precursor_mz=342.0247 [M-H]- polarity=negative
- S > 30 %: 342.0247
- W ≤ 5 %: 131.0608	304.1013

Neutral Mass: 343.0320
Formula: C16H14BrN3O
Precursor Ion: C16H13BrN3O-
Fragments: 131.0608 C8H7N2-
Smiles: c1(CC(=O)NCc2cccc(Br)c2)c[nH]c2ncccc12
Name: N-[(3-BROMOPHENYL)METHYL]-2-{1H-PYRROLO[2,3-B]PYRIDIN-3-YL}ACETAMIDE
Instrument: Orbitrap ID-X
Collision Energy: 20% (normalized)
